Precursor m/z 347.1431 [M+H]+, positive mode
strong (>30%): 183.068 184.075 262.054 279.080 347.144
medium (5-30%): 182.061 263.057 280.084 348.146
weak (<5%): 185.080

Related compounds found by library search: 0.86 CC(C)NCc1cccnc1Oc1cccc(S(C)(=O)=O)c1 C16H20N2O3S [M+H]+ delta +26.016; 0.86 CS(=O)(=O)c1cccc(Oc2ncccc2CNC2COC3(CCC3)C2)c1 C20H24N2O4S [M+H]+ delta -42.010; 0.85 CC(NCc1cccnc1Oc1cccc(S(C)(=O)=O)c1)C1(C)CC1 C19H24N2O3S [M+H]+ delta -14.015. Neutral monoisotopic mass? 346.1351. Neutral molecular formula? C18H22N2O3S. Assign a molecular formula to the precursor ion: C18H23N2O3S+. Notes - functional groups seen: sulfone; secondary amine; benzene ring; pyridine. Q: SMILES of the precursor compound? CC(NCc1cccnc1Oc1cccc(S(C)(=O)=O)c1)C1CC1. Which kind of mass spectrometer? Bruker timsTOF Pro 2. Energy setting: 20 eV. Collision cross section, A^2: 178.4.
